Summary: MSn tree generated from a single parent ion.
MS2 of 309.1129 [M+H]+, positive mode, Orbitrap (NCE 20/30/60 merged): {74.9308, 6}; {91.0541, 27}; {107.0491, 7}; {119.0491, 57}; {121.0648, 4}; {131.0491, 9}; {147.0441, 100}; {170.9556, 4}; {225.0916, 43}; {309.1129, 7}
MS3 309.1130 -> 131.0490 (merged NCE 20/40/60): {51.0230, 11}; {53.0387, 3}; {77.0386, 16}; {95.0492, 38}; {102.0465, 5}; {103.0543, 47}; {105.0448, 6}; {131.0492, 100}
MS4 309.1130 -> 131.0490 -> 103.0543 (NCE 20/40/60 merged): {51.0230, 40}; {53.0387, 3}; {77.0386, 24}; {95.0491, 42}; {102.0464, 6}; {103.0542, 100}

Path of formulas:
C19H17O4+ -(C10H10O3)-> C9H7O+ -(CO)-> C8H7+
FORMULA	C19H16O4
SMILES	O=C(C=Cc1ccc(O)cc1)CC(=O)C=Cc1ccc(O)cc1
NAME	Bisdemethoxycurcumin
